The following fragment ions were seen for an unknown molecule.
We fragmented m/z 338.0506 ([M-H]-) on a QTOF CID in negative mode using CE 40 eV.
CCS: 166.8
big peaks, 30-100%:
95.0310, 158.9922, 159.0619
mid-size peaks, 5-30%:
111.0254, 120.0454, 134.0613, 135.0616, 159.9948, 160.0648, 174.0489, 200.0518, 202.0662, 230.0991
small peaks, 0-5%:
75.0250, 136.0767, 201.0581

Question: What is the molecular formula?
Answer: C15H14FNO5S
Question: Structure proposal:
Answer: CCN(c1cccc(O)c1)S(=O)(=O)c1cc(F)cc(C(=O)O)c1
